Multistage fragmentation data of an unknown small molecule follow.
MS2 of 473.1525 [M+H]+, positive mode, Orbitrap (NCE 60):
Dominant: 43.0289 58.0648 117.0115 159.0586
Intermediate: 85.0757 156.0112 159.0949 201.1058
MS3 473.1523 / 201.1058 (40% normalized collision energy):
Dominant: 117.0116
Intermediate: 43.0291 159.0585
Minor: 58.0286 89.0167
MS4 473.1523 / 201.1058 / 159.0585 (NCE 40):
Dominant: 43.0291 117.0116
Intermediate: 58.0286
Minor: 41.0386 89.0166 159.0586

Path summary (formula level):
C19H29N4O6S2+, minus C10H12N2O5S gives C9H17N2OS+, minus C3H6 gives C6H11N2OS+
What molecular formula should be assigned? C19H28N4O6S2
Output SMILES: CC(=O)OCC1=C(C(=O)O)N2C(=O)C(NC(=O)CSC(=NC(C)C)NC(C)C)C2SC1
Which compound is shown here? Cefathiamidine
